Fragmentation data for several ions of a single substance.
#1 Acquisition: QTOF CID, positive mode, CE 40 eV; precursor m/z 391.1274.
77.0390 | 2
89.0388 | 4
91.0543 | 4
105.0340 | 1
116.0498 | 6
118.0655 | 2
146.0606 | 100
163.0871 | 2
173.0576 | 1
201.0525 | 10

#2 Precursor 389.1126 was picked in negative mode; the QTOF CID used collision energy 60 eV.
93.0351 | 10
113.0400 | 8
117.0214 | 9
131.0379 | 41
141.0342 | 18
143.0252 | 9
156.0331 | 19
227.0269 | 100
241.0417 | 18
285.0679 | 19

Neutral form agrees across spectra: 390.1201 from 391.1274 as [M+H]+; 390.1199 from 389.1126 as [M-H]-.
1. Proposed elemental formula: C20H17F3N2O3
2. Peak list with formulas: from the [M+H]+ precursor, 201.0525 C10H8F3O+; 116.0498 C8H6N+; 91.0543 C7H7+; 89.0388 C7H5+
3. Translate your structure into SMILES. COc1cc(CNC(=O)C2Cc3ccccc3OC2C(F)(F)F)ccc1C#N
4. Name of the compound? rac-(2R,3R)-N-[(4-cyano-3-methoxyphenyl)methyl]-2-(trifluoromethyl)-3,4-dihydro-2H-1-benzopyran-3-carboxamide
